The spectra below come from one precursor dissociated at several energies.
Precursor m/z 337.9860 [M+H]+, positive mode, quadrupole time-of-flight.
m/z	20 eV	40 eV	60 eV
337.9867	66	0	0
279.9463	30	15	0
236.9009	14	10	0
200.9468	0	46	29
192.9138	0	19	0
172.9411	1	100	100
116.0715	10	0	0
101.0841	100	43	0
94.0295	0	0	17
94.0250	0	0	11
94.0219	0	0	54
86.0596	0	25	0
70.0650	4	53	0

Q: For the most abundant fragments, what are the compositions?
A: 279.9463 C8H8BrFNO2S+, 101.0841 C5H11NO+, 94.0219 C6H3F+, 86.0596 C4H8NO+, 70.0650 C4H8N+
Q: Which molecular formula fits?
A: C11H13BrFNO3S
Q: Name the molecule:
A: 4-(3-bromo-4-fluorobenzenesulfonyl)-2-methylmorpholine
Q: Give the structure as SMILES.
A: CC1CN(S(=O)(=O)c2ccc(F)c(Br)c2)CCO1
